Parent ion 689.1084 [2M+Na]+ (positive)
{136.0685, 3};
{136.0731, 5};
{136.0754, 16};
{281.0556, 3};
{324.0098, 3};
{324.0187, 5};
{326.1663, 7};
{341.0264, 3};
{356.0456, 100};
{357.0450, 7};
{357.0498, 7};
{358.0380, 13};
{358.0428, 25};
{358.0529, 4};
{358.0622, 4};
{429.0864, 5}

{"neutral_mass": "333.0579", "formula": "C14H14ClF2NO4", "groups": "carboxylic acid; amide; methoxy; benzene ring; pyrrolidine; aryl fluoride; aryl chloride", "smiles": "COCC1(C(=O)O)CCCN1C(=O)c1ccc(F)c(Cl)c1F", "instrument": "Bruker timsTOF Pro 2", "collision_energy": "40 eV", "ccs": "241.8"}
